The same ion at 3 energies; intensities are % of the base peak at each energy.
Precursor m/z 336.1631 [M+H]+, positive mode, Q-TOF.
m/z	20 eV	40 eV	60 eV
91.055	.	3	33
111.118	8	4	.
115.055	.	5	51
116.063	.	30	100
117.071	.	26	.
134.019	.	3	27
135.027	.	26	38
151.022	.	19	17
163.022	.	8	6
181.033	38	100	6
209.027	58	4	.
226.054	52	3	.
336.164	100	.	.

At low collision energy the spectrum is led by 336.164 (C18H26NO3S+); at high energy, 116.063 (C9H8+) takes over.
FRAGMENTS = 226.054 C10H12NO3S+; 209.027 C10H9O3S+; 181.033 C9H9O2S+; 151.022 C8H7OS+; 135.027 C8H7S+; 134.019 C8H6S+; 117.071 C9H9+; 116.063 C9H8+
FORMULA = C18H25NO3S
SMILES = CC1CCCC(C)C1NC(=O)C1CCS(=O)(=O)c2ccccc21
